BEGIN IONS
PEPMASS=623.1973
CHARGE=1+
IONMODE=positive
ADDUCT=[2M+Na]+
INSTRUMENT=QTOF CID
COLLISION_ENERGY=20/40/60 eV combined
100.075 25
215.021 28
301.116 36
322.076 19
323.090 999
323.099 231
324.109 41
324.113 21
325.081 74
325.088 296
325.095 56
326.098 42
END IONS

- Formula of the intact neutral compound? C17H17ClN2O
- Substructures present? amide, primary amine, benzene ring, pyrrolidine, aryl chloride
- Elucidated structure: NC1CCN(C(=O)c2cc(-c3ccccc3)ccc2Cl)C1
- Compound: 1-{4-chloro-[1,1'-biphenyl]-3-carbonyl}pyrrolidin-3-amine
